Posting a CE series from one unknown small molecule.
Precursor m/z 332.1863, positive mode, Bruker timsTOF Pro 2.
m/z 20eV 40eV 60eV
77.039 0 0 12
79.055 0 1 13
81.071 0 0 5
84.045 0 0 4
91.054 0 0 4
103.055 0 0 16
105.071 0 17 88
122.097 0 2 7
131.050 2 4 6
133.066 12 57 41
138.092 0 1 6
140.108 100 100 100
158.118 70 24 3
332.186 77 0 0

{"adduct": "[M+H]+", "formula": "C19H25NO4", "smiles": "C1CC(CC(=O)N2CCCCC2CCC(=O)O)c2ccccc2O1"}
